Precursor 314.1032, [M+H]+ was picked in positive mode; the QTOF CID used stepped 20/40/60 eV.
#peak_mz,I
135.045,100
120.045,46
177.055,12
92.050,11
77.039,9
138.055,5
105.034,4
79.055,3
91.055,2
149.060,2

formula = C17H15NO5
smiles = O=C(CCc1ccc2c(c1)OCO2)Nc1ccccc1C(=O)O
